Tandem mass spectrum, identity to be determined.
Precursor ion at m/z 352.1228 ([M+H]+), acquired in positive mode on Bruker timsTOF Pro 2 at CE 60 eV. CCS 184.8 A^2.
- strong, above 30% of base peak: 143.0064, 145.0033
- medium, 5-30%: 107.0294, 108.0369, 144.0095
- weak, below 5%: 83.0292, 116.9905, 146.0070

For [M+H]+ the neutral molecule weighs 352.1228 - 1.0073 = 351.1155.
Accurate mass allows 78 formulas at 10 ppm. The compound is C17H19ClFN3O2 (+1.5 ppm, 9 rings plus double bonds).
Explained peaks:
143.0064 C7H5ClF+, loss of C10H15N3O2
108.0369 C7H5F+, loss of C10H15ClN3O2
107.0294 C7H4F+, loss of C10H16ClN3O2
Matched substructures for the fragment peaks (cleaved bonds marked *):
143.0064 *Cc1ccc(F)cc1Cl
108.0369 *Cc1ccc(F)cc1*
107.0294 *Cc1ccc(F)cc1*
The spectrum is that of N-{1-[(2-chloro-4-fluorophenyl)methyl]piperidin-3-yl}-3-methyl-1,2-oxazole-5-carboxamide, C17H19ClFN3O2, SMILES Cc1cc(C(=O)NC2CCCN(Cc3ccc(F)cc3Cl)C2)on1.
